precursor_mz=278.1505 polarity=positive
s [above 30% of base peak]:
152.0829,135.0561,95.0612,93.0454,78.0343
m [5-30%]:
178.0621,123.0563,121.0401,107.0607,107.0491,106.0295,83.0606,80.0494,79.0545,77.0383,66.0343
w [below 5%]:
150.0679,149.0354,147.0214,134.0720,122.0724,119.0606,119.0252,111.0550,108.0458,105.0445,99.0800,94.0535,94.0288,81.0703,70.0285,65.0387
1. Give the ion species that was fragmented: [M+H]+
2. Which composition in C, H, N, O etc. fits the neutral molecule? C14H19N3O3
3. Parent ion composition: C14H20N3O3+
4. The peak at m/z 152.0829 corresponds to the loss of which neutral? C7H10O2
5. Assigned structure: CNC(=O)c1ccc(NC(=O)C2CCCOC2C)nc1
6. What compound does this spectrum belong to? N-methyl-6-(2-methyloxane-3-amido)pyridine-3-carboxamide
7. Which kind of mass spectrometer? Bruker timsTOF Pro 2
8. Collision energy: 60 eV
9. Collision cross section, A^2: 167.5
